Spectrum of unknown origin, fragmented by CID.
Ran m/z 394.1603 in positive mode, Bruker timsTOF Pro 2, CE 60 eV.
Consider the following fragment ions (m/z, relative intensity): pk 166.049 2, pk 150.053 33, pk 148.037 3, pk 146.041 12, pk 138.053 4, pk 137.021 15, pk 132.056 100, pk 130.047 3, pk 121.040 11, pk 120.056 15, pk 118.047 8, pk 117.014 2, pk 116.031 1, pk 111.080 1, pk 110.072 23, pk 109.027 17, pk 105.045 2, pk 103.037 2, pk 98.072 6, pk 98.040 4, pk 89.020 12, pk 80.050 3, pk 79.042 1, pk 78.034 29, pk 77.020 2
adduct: [M+H]+
formula: C17H18F3N7O
smiles: CCc1nc(CN2CCC(c3nc(-c4ccncc4)no3)(C(F)(F)F)C2)n[nH]1
